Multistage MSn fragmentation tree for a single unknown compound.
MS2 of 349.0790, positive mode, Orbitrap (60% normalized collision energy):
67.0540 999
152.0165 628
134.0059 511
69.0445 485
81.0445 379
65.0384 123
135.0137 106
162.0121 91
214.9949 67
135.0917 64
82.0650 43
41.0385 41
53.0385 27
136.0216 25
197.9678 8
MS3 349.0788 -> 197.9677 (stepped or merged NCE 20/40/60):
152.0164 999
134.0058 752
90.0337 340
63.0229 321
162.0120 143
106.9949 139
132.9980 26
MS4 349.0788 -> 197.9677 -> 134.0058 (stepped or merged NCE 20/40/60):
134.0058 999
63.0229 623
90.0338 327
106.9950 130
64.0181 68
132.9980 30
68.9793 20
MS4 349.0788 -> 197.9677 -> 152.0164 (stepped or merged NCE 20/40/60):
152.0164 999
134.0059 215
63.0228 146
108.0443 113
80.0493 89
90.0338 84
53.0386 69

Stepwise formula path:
C15H17N4O2S2+ -(C8H13N3)-> C7H4NO2S2+ -(O2S)-> C7H4NS+
Question: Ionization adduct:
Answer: [M+H]+
Question: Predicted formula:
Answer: C15H16N4O2S2
Question: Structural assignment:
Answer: S(=O)(=O)(NC1CC(Cn2cccn2)C1)c1cnc2ccsc2c1
